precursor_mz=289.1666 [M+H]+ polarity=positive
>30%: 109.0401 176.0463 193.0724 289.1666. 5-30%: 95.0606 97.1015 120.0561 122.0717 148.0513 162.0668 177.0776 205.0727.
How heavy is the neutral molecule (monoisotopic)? 288.1586
Candidate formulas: C12H21FN4O3 (-1.5 ppm), C15H20N4O2 (+2.4 ppm), C12H24ClF3N2 (+4.6 ppm), C10H20F4N4O (+6.9 ppm), C8H17FN10O (+7.8 ppm); 15 CHNOPSFCl formulas within 10 ppm
Empirical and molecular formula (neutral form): C15H20N4O2
Structure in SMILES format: CC(C)C1CC1CNC(=O)c1cc(-c2ccn(C)n2)on1
MS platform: Bruker timsTOF Pro 2
Collision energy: stepped 20/40/60 eV
Collision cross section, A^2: 170.7
